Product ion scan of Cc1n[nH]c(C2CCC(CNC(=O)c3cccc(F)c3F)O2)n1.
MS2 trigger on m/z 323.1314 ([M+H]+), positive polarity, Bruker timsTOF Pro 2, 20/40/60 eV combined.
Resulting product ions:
mz,intensity,formula
80.050,3,C5H6N+
107.061,3,C6H7N2+
110.072,2,C5H8N3+
112.051,4,C4H6N3O+
113.020,18,C6H3F2+
122.072,7,C6H8N3+
136.088,6,
141.016,68,C7H3F2O+
148.088,41,
166.098,11,
305.122,22,C15H15F2N4O+
323.132,100,C15H17F2N4O2+
